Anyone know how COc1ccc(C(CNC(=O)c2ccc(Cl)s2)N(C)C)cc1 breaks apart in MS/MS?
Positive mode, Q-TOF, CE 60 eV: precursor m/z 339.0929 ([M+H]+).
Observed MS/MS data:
mz_array = { 72.985,116.957,144.951 };
intensity_array = { 12,13,100 };
ion = ["","C4H2ClS+","C5H2ClOS+"]
CCS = 180.1
